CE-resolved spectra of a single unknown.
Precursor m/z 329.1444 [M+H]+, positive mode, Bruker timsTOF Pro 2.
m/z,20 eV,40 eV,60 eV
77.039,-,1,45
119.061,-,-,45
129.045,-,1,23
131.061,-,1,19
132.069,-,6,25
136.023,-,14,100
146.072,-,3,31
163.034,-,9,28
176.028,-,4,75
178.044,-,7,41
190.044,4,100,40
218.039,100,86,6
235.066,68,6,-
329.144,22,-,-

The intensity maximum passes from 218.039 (C10H8N3OS+) at low energy to 136.023 (C7H6NS+) at high energy.
1. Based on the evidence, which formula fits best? C17H20N4OS
2. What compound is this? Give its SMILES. C#CC(CC)(CC)NC(=O)CSc1nncn1-c1ccccc1
3. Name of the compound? N-(3-ethylpent-1-yn-3-yl)-2-[(4-phenyl-4H-1,2,4-triazol-3-yl)sulfanyl]acetamide
